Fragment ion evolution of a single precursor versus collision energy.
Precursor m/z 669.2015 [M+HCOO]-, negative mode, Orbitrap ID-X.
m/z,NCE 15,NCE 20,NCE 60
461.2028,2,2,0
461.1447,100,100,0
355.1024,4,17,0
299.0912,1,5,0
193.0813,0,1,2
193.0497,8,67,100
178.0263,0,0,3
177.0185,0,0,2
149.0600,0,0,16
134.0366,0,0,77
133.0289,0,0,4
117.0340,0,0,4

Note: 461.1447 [C23H25O10-] is the top peak at low CE, replaced by 193.0497 [C10H9O4-] once the energy is high.
{"fragments": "461.1447 C23H25O10-; 355.1024 C16H19O9-; 193.0497 C10H9O4-; 149.0600 C9H9O2-; 134.0366 C8H6O2-", "formula": "C29H36O15", "smiles": "OC1C(CO)OC(Oc2ccc(COC(=O)C=Cc3ccc(OC4OC(CO)C(O)C(O)C4O)c(OC)c3)cc2)C(O)C1O", "name": "Bletilloside A"}
